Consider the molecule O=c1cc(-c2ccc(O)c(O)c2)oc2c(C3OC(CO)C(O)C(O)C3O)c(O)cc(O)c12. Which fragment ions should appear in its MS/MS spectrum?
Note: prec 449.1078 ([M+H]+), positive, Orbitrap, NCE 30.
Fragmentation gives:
329.066:100.0 <C17H13O7+> / 413.087:60.7 <C21H17O9+> / 431.098:52.9 <C21H19O10+> / 299.055:30.0 <C16H11O6+> / 383.077:28.1 <C20H15O8+> / 353.066:27.6 <C19H13O7+> / 449.108:25.9 <C21H21O11+> / 395.076:19.7 <C21H15O8+> / 359.076:13.9 <C18H15O8+> / 367.082:11.7 <C20H15O7+> / 311.056:7.3 <C17H11O6+> / 339.087:5.4
